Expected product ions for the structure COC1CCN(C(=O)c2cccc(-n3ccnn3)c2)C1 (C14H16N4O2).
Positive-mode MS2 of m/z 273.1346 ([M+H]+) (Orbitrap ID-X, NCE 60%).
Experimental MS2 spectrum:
moderate (5-30%): 134.060 144.044 65.038
intense (above 30% of base peak): 116.049 89.038 75.023
